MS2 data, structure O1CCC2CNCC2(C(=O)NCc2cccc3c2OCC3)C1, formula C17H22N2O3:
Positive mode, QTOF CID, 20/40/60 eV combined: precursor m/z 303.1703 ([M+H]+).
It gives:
{77.039,"8" 79.054,"10" 97.065,"4" 103.055,"6" 105.070,"18" 126.092,"5" 133.065,"100" 303.171,"51"}
